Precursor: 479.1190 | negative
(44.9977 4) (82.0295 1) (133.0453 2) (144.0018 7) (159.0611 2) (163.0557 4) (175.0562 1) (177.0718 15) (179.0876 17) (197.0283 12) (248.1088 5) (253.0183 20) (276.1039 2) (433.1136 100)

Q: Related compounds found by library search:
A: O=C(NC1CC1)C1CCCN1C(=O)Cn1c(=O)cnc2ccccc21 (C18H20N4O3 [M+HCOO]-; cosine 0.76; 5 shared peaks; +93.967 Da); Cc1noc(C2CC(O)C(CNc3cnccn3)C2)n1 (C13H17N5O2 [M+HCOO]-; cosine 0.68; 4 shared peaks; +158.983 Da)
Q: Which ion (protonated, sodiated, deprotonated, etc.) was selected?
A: [M+HCOO]-
Q: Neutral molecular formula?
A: C22H21ClF2N2O3
Q: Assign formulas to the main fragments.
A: 433.1136 C22H20ClF2N2O3-, 253.0183 C11H7ClFN2O2-, 179.0876 C11H12FO-
Q: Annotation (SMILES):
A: O=C1C(NC(=O)C2(c3ccc(F)cc3)CCOCC2)CCN1c1ccc(Cl)c(F)c1
Q: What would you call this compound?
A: N-[1-(4-chloro-3-fluorophenyl)-2-oxopyrrolidin-3-yl]-4-(4-fluorophenyl)oxane-4-carboxamide
Q: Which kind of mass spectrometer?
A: Orbitrap ID-X, MSn scans merged into one pseudo-MS2
Q: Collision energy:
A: NCE 15/20/40/60 merged
